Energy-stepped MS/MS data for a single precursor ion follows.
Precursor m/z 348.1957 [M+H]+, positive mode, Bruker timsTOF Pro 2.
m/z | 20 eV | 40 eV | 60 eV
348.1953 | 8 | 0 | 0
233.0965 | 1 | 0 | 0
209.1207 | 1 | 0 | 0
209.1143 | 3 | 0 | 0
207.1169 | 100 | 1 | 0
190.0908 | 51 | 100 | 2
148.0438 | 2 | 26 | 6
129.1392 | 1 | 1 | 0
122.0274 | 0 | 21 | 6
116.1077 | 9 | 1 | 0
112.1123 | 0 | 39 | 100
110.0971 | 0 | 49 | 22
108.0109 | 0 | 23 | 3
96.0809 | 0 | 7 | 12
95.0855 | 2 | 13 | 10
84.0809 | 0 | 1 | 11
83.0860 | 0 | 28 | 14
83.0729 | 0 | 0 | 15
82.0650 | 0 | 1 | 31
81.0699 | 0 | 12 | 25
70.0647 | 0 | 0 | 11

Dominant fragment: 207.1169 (C8H19N2O2S+) at low energy, 112.1123 (C7H14N+) at high energy.
1. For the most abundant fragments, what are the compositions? 207.1169 C8H19N2O2S+, 190.0908 C8H16NO2S+, 148.0438 C5H10NO2S+, 122.0274 C3H8NO2S+, 112.1123 C7H14N+, 110.0971 C7H12N+, 108.0109 C2H6NO2S+, 96.0809 C6H10N+
2. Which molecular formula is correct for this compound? C15H29N3O4S
3. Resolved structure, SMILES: CCC1CN(S(C)(=O)=O)CCC1NC(=O)NC1CCC(O)CC1
4. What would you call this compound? 3-(3-ethyl-1-methanesulfonylpiperidin-4-yl)-1-[(1r,4r)-4-hydroxycyclohexyl]urea
